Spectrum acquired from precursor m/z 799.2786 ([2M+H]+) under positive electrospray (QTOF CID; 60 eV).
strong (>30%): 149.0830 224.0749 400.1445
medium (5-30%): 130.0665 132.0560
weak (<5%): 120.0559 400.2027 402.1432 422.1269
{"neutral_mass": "399.1365", "formula": "C19H21N5O3S", "fragments": "149.0830 C7H9N4+, 132.0560 C7H6N3+, 130.0665 C9H8N+, 120.0559 C6H6N3+", "rdbe": "12", "smiles": "CCS(=O)(=O)N1Cc2ccccc2CC1C(=O)NCc1nnc2ccccn12"}
